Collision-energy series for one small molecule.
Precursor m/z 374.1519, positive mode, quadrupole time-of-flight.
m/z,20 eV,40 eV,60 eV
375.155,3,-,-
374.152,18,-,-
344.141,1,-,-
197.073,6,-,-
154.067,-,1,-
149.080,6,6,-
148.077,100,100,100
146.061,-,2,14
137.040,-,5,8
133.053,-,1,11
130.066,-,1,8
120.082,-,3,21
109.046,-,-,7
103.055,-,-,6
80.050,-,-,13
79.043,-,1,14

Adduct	[M+H]+
Formula	C19H20FN3O4
Smiles	O=C(NCc1cc(F)cc2c1OCOC2)NC1CCOC1c1ccncc1
